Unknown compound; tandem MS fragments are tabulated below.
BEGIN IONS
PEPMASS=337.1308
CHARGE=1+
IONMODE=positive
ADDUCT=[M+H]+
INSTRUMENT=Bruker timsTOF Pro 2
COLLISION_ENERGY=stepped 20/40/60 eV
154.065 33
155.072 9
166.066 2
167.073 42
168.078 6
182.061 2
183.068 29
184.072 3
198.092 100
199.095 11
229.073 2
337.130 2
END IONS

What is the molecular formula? C18H16N4O3. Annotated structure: COc1ccccc1C(NC(=O)c1ccc(=O)[nH]n1)c1ccccn1.
